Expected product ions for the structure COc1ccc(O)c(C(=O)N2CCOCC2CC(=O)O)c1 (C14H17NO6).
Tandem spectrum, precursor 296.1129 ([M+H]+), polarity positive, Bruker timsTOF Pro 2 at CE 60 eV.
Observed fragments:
intense, above 30% of base peak: 86.061 [C4H8NO+],95.050 [C6H7O+],108.021 [C6H4O2+],123.045 [C7H7O2+] | moderate, 5-30%: 80.026 [C5H4O+],93.034 [C6H5O+],151.040 [C8H7O3+] | faint, below 5%: 146.082 [C6H12NO3+]
Ion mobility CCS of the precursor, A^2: 163.5
